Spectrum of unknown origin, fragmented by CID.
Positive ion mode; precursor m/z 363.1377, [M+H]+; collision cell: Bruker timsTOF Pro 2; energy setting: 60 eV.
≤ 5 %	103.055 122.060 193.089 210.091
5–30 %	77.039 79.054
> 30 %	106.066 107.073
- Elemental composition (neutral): C18H22N2O4S
- Structure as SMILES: COc1ccc(CCNC(C)=O)cc1S(=O)(=O)N(C)c1ccccc1
